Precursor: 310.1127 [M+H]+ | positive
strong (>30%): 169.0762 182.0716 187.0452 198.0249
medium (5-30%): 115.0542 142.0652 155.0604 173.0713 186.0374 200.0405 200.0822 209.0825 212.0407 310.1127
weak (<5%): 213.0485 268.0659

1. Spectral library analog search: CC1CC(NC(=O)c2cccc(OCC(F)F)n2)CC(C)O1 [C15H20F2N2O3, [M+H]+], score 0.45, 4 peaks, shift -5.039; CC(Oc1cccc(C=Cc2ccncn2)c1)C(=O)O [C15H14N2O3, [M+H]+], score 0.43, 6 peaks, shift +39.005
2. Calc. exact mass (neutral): 309.1048
3. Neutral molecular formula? C16H15N5S
4. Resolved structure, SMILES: c1cccc2nc(C)cc(-c3nn4c(C(C)C)nnc4s3)c12
5. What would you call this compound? 2-methyl-4-[3-(propan-2-yl)[1,2,4]triazolo[3,4-b][1,3,4]thiadiazol-6-yl]quinoline
6. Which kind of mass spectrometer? Orbitrap ID-X
7. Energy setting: NCE 45
